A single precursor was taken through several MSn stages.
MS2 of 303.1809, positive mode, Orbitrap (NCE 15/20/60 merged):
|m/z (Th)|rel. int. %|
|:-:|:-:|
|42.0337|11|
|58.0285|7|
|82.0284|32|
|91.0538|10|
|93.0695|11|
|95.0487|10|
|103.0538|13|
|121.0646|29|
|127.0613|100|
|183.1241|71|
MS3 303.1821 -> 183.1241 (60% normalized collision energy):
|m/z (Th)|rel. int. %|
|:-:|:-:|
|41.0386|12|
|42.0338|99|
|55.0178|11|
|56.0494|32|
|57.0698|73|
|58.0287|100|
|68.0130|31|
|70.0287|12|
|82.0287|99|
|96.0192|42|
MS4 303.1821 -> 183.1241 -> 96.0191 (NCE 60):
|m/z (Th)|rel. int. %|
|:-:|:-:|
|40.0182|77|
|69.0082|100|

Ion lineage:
C16H23N4O2+ -(C8H8O)-> C8H15N4O+ -(C5H13N)-> C3H2N3O+
adduct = [M+H]+
formula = C16H22N4O2
smiles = CC(c1cccc(O)c1)N(C)C(=O)c1cn(C(C)(C)C)nn1
